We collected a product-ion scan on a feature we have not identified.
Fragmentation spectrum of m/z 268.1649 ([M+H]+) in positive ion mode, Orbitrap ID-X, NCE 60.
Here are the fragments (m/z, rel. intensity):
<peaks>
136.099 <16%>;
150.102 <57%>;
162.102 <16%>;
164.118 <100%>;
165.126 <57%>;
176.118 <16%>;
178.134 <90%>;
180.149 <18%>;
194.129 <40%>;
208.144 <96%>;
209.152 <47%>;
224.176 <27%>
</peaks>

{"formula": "C13H21N3O3", "groups": "carboxylic acid, alcohol, pyrimidine", "smiles": "CCN(CCO)c1cc(C(C)(C)C)nc(C(=O)O)n1"}
